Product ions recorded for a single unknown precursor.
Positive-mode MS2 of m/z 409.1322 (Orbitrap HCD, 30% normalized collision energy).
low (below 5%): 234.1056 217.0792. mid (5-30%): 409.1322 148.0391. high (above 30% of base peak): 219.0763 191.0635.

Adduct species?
[M+H]+
Monoisotopic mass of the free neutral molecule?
408.1256
Give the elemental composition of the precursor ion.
C21H21N4O3S+
Formula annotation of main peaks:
219.0763 C11H11N2O3+, 191.0635 C10H11N2S+, 148.0391 C8H6NO2+
m/z 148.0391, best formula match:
C8H6NO2+
m/z 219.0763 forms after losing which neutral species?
C10H10N2S
Formula:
C21H20N4O3S
What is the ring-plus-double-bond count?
14
What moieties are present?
amide, benzene ring, thiophene, pyrazole
Inferred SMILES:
O=C(Cn1c(=O)oc2ccccc21)NCCn1nc(-c2cccs2)cc1C1CC1
